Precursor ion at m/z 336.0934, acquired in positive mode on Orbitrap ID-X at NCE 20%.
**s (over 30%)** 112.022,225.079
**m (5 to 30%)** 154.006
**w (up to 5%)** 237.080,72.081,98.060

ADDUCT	[M+H]+
FORMULA	C16H18ClN3OS
SMILES	c1(CNc2ccc(Cl)cc2C(=O)N2CCCC2)cnc(C)s1
